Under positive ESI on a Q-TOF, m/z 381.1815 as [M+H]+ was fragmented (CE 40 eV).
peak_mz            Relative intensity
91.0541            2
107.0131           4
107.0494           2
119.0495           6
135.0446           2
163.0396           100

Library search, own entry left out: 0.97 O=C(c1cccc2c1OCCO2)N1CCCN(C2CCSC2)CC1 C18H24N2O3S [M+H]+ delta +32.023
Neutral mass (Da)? 380.1736
Formulas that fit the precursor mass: C15H30ClN4O3P (-0.5 ppm), C22H24N2O4 (+1.6 ppm), C9H27Cl2FN10O (+3.1 ppm), C17H27ClF6 (+9.7 ppm); 85 CHNOPSFCl formulas within 10 ppm
Formula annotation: C22H24N2O4
Key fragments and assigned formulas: 163.0396 C9H7O3+; 119.0495 C8H7O+; 107.0131 C6H3O2+
Propose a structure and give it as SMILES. Cc1cccc(C(=O)N2CCCN(C(=O)c3cccc4c3OCCO4)CC2)c1
